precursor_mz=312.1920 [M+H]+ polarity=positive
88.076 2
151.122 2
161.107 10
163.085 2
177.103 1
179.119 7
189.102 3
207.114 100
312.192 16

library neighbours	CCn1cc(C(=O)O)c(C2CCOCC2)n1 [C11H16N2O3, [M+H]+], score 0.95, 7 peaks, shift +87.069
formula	C15H25N3O4
fragments	207.114 C11H15N2O2+; 179.119 C10H15N2O+; 161.107 C10H13N2+
smiles	CCn1cc(C(=O)N(C)CC(O)CO)c(C2CCOCC2)n1
instrument	Bruker timsTOF Pro 2
collision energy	20 eV
ccs	173.0
